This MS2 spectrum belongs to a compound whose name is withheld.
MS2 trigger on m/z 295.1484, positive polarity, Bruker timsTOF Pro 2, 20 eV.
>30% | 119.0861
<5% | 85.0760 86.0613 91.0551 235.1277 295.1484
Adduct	[M+H]+
Formula	C15H22N2O2S
Smiles	CC(=O)NCCNC(=O)CSCc1cc(C)ccc1C
